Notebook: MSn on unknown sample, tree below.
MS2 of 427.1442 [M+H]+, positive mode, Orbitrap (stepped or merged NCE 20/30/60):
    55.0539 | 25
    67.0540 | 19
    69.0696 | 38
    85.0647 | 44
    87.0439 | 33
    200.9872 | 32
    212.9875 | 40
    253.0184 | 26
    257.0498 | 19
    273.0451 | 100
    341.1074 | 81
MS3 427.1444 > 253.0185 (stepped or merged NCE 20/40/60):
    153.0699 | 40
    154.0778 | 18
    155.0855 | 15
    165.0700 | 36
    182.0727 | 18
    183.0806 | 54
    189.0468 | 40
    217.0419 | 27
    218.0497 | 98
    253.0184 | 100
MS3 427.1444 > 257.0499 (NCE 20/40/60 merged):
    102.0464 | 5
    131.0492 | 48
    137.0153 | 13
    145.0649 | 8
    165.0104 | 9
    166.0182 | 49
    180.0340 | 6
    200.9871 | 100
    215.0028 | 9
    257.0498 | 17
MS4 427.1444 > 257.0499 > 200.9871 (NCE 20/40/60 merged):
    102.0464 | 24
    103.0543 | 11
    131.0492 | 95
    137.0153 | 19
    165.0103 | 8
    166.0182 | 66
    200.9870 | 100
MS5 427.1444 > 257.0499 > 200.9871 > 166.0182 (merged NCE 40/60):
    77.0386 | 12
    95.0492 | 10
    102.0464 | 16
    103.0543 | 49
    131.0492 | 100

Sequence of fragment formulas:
C22H29Cl2O4+ -(C9H18O3)-> C13H11Cl2O+
C22H29Cl2O4+ -(C9H14O3)-> C13H15Cl2O+ -(C4H8)-> C9H7Cl2O+ -(Cl)-> C9H7ClO+
{"formula": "C22H28Cl2O4", "class": "Benzenoids > Indanes > Indanones", "smiles": "CCCCC1(C2CCCC2)Cc2cc(OCCCC(=O)O)c(Cl)c(Cl)c2C1=O", "name": "DCPIB"}
